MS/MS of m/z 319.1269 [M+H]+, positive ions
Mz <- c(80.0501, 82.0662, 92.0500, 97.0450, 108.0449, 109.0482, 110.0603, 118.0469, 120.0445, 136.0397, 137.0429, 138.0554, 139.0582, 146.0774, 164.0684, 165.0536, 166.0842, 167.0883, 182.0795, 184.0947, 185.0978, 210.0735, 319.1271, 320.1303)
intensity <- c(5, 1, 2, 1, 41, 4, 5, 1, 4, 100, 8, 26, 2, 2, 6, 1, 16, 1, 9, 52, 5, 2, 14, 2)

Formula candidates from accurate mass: C14H17F3N2O3 (+1.6 ppm), C11H19ClN6O3 (-3.4 ppm), C14H20F2N2O2S (-5.4 ppm), C7H20F2N8S2 (-7.6 ppm), C20H15FN2O (+8.7 ppm); 56 CHNOPSFCl formulas within 10 ppm. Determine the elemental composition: C14H17F3N2O3. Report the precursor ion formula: C14H18F3N2O3+. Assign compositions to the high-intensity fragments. 184.0947 C7H13F3NO+, 136.0397 C7H6NO2+, 108.0449 C6H6NO+. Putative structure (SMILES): Cc1cc(=O)[nH]cc1C(=O)N1CCC(CO)(C(F)(F)F)CC1. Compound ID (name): 5-[4-(hydroxymethyl)-4-(trifluoromethyl)piperidine-1-carbonyl]-4-methyl-1,2-dihydropyridin-2-one. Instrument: Bruker timsTOF Pro 2. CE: 40 eV. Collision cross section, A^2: 173.2.
